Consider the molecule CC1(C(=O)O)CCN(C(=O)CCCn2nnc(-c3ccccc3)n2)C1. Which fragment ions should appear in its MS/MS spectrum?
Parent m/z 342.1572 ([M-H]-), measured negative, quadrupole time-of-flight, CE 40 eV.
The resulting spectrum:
128.0720 1.00
117.0464 0.44
145.0518 0.29
141.0367 0.07
89.0393 0.06
246.1228 0.06
165.1032 0.03
Ion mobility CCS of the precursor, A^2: 199.2
